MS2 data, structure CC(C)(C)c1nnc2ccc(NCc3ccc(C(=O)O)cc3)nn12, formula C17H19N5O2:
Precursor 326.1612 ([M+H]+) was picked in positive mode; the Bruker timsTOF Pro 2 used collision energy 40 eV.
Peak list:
Dominant, >30%: 135.0443, 270.0986, 310.1300, 311.1367, 326.1611. Intermediate, 5-30%: 107.0492, 118.0415, 121.0511, 136.0519, 149.0701, 150.0554, 177.1137, 188.0707, 191.1166, 252.0878, 296.1137, 297.1238, 308.1512. Minor, <5%: 80.0370, 224.0927.
